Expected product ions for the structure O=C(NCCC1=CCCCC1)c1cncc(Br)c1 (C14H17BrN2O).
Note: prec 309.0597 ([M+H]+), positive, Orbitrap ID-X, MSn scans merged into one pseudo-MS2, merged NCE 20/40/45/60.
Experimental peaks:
79.0415 (18, C5H5N+), 134.0473 (15, C7H6N2O+), 155.9442 (10, C5H3BrN+), 156.9520 (15, C5H4BrN+), 157.9598 (15, C5H5BrN+), 185.9548 (24, C6H5BrNO+), 212.9658 (68, C7H6BrN2O+), 309.0602 (100, C14H18BrN2O+)
